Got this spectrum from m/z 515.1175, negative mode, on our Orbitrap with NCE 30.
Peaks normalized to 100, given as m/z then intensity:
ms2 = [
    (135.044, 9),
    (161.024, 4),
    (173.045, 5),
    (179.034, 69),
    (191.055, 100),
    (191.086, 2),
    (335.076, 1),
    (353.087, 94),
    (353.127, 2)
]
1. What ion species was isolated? [M-H]-
2. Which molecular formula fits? C25H24O12
3. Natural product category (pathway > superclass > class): Shikimates and Phenylpropanoids > Phenylpropanoids (C6-C3) > Cinnamic acids and derivatives
4. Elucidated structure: O=C(C=Cc1ccc(O)c(O)c1)OC1CC(O)(C(=O)O)CC(OC(=O)C=Cc2ccc(O)c(O)c2)C1O
5. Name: Dicaffeoylquinic acid
6. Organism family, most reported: Asteraceae
